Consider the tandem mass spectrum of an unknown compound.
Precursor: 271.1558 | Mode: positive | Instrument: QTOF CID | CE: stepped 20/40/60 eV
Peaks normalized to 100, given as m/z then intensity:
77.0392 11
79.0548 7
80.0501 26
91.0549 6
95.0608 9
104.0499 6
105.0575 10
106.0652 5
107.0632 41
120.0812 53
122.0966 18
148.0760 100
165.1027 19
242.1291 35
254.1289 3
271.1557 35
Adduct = [M+H]+
Formula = C15H18N4O
Smiles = CN(C)c1cccc(C(=O)N2CCc3nc[nH]c3C2)c1
